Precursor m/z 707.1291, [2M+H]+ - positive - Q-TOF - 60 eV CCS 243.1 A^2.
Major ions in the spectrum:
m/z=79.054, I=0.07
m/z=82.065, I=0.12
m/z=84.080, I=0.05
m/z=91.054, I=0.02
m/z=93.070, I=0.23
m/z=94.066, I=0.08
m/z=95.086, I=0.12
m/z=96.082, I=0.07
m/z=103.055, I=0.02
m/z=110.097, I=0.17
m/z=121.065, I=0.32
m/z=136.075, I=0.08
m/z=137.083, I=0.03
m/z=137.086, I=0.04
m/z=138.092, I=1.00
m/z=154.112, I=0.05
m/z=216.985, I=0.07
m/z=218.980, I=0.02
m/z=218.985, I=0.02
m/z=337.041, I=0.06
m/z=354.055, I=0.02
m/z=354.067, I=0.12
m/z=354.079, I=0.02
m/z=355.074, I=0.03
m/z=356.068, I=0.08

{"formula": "C15H16ClN3O3S", "smiles": "N#Cc1c(Cl)cccc1S(=O)(=O)NC1CCC(=O)NC12CCC2"}
